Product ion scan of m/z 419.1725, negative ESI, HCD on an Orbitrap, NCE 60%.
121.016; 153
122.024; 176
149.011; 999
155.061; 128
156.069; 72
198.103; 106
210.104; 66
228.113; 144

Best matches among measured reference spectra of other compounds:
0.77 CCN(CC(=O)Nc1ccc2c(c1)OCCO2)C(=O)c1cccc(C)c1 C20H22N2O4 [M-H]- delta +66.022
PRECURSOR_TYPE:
[M-H]-
Identify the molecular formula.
C23H24N4O4
Give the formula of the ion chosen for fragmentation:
C23H23N4O4-
Any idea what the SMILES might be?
O=C(Cn1cc(-c2ccccc2)c(N2CCOCC2)n1)Nc1ccc2c(c1)OCCO2
